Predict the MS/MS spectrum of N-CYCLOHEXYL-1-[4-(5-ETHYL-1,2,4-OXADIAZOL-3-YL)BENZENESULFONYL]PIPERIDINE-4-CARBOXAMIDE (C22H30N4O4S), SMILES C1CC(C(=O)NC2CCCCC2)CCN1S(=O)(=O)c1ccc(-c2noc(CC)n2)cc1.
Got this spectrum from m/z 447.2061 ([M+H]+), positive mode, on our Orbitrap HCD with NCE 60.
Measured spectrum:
|mz|I|annotation|
|---:|---:|---:|
|57.0332|168|C3H5O+|
|82.0646|232|C5H8N+|
|100.1115|76|C6H14N+|
|145.0391|68||
|173.0707|80|C10H9N2O+|
|191.0809|132||
|201.0765|999||
|237.0324|563|C10H9N2O3S+|
